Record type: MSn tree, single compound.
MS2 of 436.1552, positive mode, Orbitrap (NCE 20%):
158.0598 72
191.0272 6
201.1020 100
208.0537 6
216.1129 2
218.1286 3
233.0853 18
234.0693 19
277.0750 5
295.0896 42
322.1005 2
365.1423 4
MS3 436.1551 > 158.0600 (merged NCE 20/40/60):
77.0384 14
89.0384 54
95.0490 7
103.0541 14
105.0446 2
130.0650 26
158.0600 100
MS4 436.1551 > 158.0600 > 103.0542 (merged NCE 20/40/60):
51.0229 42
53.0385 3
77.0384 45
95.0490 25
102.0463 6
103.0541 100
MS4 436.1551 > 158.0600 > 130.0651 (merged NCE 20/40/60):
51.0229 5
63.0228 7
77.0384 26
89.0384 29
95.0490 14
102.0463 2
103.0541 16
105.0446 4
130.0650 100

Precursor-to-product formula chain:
C21H22N7O2S+ -(C11H14N6OS)-> C10H8NO+ -(C2HNO)-> C8H7+
C21H22N7O2S+ -(C11H14N6OS)-> C10H8NO+ -(CO)-> C9H8N+
1. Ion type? [M+H]+
2. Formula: C21H21N7O2S
3. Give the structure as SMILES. Cn1c(C(=O)NCCNC(=O)c2c(-n3cnnn3)sc3c2CCC3)cc2ccccc21
